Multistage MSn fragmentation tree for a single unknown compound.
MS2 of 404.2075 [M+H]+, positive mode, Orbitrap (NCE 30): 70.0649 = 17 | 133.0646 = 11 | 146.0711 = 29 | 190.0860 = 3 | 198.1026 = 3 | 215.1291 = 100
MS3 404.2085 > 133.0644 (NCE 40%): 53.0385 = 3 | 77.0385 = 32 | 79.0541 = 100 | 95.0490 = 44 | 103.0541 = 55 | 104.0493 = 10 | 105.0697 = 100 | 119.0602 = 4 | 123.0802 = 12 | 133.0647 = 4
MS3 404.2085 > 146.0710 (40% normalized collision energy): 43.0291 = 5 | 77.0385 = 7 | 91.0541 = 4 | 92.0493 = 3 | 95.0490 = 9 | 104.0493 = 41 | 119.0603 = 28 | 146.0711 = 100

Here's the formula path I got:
C23H26N5O2+ -(C14H17N5O)-> C9H9O+
C23H26N5O2+ -(C15H18N2O2)-> C8H8N3+
formula	C23H25N5O2
smiles	Cc1cc(C)cc(C(=O)NCC(=O)N2CCCC2c2nc(-c3ccccc3)n[nH]2)c1
